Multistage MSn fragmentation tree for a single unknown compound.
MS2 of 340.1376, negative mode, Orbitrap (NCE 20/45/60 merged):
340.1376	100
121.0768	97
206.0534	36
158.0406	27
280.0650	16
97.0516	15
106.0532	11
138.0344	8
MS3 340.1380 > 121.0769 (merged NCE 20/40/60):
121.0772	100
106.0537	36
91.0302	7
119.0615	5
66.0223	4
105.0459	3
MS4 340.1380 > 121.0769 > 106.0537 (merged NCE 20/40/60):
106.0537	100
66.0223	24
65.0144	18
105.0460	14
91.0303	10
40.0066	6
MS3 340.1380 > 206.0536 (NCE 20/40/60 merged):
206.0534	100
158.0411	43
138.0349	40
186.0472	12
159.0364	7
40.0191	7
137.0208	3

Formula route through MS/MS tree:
C18H16F2N5- -(C11H7F2N3)-> C7H9N2- -(CH3)-> C6H6N2-
C18H16F2N5- -(C8H10N2)-> C10H6F2N3-
1. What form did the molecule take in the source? [M-H]-
2. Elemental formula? C18H17F2N5
3. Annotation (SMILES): Fc1cccc(F)c1-c1ccc(N2CCC(c3ncc[nH]3)CC2)nn1
